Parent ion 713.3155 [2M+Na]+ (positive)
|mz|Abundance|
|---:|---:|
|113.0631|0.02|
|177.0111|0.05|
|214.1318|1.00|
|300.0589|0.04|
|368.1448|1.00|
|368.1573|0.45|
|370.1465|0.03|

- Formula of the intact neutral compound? C17H23N5OS
- Which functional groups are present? urea, pyridine, piperidine, thiazole
- Enter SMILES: CC(NC(=O)NCc1cccnc1N1CCCCC1)c1nccs1
- Instrument: Bruker timsTOF Pro 2
- Which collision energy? 40 eV
- CCS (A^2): 265.6
